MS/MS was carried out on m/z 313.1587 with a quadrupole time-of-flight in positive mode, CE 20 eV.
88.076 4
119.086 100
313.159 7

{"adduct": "[M+H]+", "neutral_mass": "312.1508", "formula": "C15H24N2O3S", "groups": "secondary amine, sulfonamide, benzene ring, morpholine", "smiles": "Cc1ccc(CNCCS(=O)(=O)N2CCOCC2)cc1C"}
